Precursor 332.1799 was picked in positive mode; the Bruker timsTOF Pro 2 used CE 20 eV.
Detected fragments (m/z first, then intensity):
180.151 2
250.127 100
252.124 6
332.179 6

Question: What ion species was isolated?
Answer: [M+H]+
Question: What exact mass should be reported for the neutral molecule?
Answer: 331.1718
Question: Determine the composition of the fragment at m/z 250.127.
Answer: C14H20NOS+
Question: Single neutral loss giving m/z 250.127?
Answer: C4H6N2
Question: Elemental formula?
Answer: C18H25N3OS
Question: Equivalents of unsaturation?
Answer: 8
Question: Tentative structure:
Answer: Cc1cnn(CC2CCCCN2C(=O)CCCc2cccs2)c1
Question: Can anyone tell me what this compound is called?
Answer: 1-{2-[(4-methyl-1H-pyrazol-1-yl)methyl]piperidin-1-yl}-4-(thiophen-2-yl)butan-1-one
